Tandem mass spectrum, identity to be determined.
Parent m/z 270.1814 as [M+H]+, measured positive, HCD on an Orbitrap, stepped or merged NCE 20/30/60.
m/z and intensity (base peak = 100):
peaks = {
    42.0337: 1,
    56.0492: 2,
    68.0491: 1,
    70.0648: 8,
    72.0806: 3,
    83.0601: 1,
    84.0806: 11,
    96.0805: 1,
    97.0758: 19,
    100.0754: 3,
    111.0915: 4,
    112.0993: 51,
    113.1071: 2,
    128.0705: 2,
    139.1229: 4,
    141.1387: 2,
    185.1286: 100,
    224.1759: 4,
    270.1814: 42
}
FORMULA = C13H23N3O3
SMILES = CC(C(=O)O)N1CCN(C(C)C(=O)NC2CC2)CC1
